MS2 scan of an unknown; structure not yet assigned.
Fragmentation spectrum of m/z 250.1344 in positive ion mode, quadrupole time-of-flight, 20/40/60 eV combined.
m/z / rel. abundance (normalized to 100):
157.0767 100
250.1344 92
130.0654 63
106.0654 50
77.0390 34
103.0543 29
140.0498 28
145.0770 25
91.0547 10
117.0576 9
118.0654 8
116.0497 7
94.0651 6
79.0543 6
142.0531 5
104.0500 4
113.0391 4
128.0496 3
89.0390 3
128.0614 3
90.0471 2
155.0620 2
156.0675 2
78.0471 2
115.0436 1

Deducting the [M+H]+ adduct from the precursor gives 250.1344 - 1.0073 = 249.1271 Da.
Neutral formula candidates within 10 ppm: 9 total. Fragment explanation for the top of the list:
C16H15N3 +2.1 ppm, 98%
C13H16FN3O -2.5 ppm, 92%
C6H13F2N9 +3.7 ppm, 92%
C8H19N5O2S +4.7 ppm, 12%
C15H20ClN -5.2 ppm, 58%
The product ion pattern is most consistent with C16H15N3 (mass error +2.1 ppm, RDBE 11).
Major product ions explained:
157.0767 C10H9N2+, loss of C6H7N
145.0770 C9H9N2+, loss of C7H7N
140.0498 C10H6N+, loss of C6H10N2
106.0654 C7H8N+, loss of C9H8N2
94.0651 C6H8N+, loss of C10H8N2
91.0547 C7H7+, loss of C9H9N3
77.0390 C6H5+, loss of C10H11N3; phenyl
The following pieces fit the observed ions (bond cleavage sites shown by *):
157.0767 *Cc1c[nH]nc1-c1ccccc1
145.0770 *c1c[nH]nc1-c1ccccc1
106.0654 *CNc1ccccc1
94.0651 *Nc1ccccc1
The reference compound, c1ccc(NCc2c[nH]nc2-c2ccccc2)cc1, has the formula C16H15N3.
